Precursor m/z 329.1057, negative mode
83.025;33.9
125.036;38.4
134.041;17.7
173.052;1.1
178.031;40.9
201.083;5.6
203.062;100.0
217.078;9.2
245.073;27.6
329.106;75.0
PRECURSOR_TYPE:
[M-H]-
Provide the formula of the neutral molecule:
C16H15FN4O3
Propose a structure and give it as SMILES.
Cc1nnc(C2CN(C(=O)c3cc4c(F)cccc4[nH]3)CCO2)o1
Annotated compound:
4-fluoro-2-[2-(5-methyl-1,3,4-oxadiazol-2-yl)morpholine-4-carbonyl]-1H-indole
Which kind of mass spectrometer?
Bruker timsTOF Pro 2
CE:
20 eV
Collision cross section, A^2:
173.5
